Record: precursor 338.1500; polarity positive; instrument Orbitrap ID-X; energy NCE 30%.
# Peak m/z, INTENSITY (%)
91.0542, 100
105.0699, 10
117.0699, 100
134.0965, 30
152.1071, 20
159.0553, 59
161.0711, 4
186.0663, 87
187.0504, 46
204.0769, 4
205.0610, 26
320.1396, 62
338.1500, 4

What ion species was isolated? [M+H]+. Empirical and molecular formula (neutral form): C19H19N3O3. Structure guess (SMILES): c1ccc(CC(CO)NC(=O)Cc2n[nH]c(=O)c3ccccc23)cc1.
